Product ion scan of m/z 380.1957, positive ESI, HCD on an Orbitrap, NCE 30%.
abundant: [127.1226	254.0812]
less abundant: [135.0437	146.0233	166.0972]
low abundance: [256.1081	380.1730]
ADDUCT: [M+H]+
FORMULA: C22H25N3O3
FRAGMENTS: 254.0812 C15H12NO3+; 146.0233 C8H4NO2+; 135.0437 C8H7O2+; 127.1226 C7H15N2+
GROUPS: amide; methoxy; tertiary amine; benzene ring; piperazine; pyrrolidine
SMILES: COc1ccc(C(=O)Nc2ccccc2C(=O)N2CCN3CCCC3C2)cc1
